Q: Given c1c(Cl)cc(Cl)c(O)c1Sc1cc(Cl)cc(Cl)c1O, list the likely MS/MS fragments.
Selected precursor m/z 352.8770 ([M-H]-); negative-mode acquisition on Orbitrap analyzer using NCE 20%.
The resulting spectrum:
160.957 [0.333] (C6H3Cl2O-) | 191.921 [0.199] (C6H2Cl2OS-) | 194.917 [0.039] | 316.899 [0.036] (C12H4Cl3O2S-) | 352.875 [1.000] (C12H5Cl4O2S-)
